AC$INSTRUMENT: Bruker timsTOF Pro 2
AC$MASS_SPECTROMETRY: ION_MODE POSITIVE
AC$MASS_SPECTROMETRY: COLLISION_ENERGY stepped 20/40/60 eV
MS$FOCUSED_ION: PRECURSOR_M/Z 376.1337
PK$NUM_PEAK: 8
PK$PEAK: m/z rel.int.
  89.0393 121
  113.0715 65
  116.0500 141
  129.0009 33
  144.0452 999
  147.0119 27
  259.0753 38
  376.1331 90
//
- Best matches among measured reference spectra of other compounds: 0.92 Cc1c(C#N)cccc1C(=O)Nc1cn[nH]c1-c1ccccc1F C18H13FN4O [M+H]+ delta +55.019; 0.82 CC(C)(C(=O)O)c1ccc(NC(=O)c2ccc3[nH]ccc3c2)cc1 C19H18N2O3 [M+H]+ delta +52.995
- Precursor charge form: [M+H]+
- Which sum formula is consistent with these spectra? C18H21N3O4S
- For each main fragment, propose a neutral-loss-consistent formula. 144.0452 C9H6NO+, 129.0009 C5H5O2S+, 116.0500 C8H6N+, 113.0715 C5H9N2O+
- Which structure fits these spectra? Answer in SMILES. N1(C(=O)c2cc3ccccc3[nH]2)CCN(C(=O)C2CCS(=O)(=O)C2)CC1
- Name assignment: 3-[4-(1H-indole-2-carbonyl)piperazine-1-carbonyl]-1lambda6-thiolane-1,1-dione
